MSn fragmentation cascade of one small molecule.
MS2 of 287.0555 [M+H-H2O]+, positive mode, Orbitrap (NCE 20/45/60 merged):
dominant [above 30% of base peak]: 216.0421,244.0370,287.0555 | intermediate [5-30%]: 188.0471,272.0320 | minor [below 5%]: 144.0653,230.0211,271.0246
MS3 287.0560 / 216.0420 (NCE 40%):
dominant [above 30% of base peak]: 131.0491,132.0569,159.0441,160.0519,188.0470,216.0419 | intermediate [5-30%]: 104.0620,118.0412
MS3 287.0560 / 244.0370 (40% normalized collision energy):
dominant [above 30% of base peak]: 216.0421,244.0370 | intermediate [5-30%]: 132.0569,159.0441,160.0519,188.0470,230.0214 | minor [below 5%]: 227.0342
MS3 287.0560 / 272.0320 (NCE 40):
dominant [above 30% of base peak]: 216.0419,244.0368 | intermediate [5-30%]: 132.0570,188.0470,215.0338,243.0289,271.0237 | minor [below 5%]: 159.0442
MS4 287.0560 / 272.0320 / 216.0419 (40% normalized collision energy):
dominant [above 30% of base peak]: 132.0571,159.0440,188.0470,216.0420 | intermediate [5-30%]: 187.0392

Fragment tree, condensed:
C15H11O6+, minus C3H3O2 gives C12H8O4+
C15H11O6+, minus C2H3O gives C13H8O5+
C15H11O6+, minus CH3 gives C14H8O6+, minus C2O2 gives C12H8O4+
{"formula": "C15H12O7", "class": "Organoheterocyclic compounds > Benzopyrans > 1-benzopyrans", "name": "8-hydroxy-7-methoxy-3-methyl-10-oxo-1H-pyrano[4,3-b]chromene-9-carboxylic acid", "smiles": "COc1cc2oc3c(c(=O)c2c(C(=O)O)c1O)COC(C)=C3"}
